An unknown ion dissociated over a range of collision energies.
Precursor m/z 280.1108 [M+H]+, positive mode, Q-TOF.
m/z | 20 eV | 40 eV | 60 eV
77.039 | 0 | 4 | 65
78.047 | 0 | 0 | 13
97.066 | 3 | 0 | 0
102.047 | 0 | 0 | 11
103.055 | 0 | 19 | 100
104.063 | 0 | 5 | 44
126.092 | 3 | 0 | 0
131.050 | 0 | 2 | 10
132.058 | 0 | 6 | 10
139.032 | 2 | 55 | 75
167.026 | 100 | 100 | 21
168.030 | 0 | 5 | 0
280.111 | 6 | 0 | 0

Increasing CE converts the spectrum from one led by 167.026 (C9H8ClO+) to one led by 103.055 (C8H7+).
Q: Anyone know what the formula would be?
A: C15H18ClNO2
Q: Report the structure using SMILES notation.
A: O=C(CC1CCC1)NCc1cc(Cl)cc2c1OCC2
